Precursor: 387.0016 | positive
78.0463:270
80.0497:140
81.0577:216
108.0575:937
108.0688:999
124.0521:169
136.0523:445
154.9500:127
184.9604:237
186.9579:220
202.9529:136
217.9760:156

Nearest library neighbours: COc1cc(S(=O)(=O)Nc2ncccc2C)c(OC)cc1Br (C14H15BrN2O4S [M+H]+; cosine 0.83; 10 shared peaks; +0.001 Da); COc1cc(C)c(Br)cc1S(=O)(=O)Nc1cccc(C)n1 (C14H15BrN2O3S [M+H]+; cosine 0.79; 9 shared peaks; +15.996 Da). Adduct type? [M+H]+. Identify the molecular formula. C14H15BrN2O4S. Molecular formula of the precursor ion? C14H16BrN2O4S+. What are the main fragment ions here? 136.0523 C8H8O2+; 108.0688 C6H8N2+; 108.0575 C7H8O+. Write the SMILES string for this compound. COc1cc(S(=O)(=O)Nc2cccc(C)n2)c(OC)cc1Br. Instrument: Bruker timsTOF Pro 2. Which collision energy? 40 eV. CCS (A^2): 177.4.
